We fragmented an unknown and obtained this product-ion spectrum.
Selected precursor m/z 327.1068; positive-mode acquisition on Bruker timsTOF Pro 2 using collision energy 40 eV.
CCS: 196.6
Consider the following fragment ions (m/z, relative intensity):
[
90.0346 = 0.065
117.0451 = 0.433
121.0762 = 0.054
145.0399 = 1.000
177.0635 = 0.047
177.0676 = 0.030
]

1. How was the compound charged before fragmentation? [M+H]+
2. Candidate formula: C14H13F3N4O2
3. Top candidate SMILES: NC(=O)C1CN(C(=O)c2ccc3[nH]cnc3c2)CC1C(F)(F)F
